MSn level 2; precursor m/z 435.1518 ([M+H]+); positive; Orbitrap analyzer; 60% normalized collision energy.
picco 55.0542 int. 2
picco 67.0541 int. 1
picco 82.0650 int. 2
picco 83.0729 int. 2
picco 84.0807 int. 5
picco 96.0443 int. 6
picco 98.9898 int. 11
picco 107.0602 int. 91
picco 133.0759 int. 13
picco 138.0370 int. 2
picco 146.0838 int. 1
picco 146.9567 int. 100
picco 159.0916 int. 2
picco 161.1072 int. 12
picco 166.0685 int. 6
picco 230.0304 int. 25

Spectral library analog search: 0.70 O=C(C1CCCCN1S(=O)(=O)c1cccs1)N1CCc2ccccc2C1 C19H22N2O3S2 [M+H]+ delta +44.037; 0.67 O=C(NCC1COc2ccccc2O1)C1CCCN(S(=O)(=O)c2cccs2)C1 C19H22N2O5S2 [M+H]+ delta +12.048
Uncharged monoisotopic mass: 434.1446
Give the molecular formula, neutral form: C20H26N4O3S2
Exercise: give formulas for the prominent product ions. 230.0304 C9H12NO2S2+; 161.1072 C10H13N2+; 146.9567 C4H3O2S2+; 133.0759 C8H9N2+; 107.0602 C6H7N2+
Any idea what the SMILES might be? O=C(NC1CCN(c2ccccn2)CC1)C1CCCCN1S(=O)(=O)c1cccs1
